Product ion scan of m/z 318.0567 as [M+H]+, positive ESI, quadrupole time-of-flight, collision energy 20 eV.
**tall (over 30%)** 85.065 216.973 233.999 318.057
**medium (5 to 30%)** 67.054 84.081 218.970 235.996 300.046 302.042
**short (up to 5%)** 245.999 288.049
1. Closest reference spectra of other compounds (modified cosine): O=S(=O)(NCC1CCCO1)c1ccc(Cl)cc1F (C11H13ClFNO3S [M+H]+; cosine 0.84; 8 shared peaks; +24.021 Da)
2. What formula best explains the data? C13H16ClNO4S
3. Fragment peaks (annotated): 300.046 C13H15ClNO3S+; 233.999 C8H9ClNO3S+; 216.973 C8H6ClO3S+; 85.065 C5H9O+; 67.054 C5H7+
4. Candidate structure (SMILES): CS(=O)(=O)c1ccc(Cl)c(C(=O)NCC2CCCO2)c1
5. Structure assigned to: 2-chloro-5-methanesulfonyl-N-[(oxolan-2-yl)methyl]benzamide
